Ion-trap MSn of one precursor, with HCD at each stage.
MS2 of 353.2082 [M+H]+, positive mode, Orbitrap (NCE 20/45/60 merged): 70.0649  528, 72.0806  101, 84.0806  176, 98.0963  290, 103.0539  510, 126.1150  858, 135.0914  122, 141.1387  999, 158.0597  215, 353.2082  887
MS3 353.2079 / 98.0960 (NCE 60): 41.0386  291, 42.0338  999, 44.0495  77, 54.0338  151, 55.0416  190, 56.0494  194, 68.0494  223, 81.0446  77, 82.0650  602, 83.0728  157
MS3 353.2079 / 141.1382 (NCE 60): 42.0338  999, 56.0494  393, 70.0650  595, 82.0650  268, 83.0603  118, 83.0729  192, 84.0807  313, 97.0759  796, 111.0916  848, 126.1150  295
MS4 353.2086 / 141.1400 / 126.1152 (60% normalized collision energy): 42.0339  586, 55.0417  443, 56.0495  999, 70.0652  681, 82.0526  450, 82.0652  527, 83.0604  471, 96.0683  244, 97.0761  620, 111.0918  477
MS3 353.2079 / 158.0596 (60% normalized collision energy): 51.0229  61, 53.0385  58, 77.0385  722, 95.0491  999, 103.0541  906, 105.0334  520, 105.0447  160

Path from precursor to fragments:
C19H25N6O+, minus C13H13N5O gives C6H12N+
C19H25N6O+, minus C11H8N4O gives C8H17N2+
FORMULA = C19H24N6O
SMILES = CCN1CCN(Cc2nc3c(cnn3-c3ccccc3)c(=O)[nH]2)CC1C
